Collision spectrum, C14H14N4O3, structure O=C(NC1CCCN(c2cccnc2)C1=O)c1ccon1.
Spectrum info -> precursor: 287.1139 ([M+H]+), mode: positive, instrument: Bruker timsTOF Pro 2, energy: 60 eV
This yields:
strong (>30%): 107.061 [C6H7N2+] 119.061 [C7H7N2+] 79.042 [C5H5N+] 147.093 [C9H11N2+] 96.045 [C5H6NO+] 121.041 [C6H5N2O+] 175.088 [C10H11N2O+]
medium (5-30%): 78.034 [C5H4N+] 132.069 [C8H8N2+] 120.069 [C7H8N2+] 105.045 [C6H5N2+] 80.050 [C5H6N+] 131.062 [C8H7N2+] 145.076 [C9H9N2+] 93.058 218.093 [C11H12N3O2+] 95.061 [C5H7N2+] 162.103 [C9H12N3+] 96.009 [C4H2NO2+]
CCS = 167.6
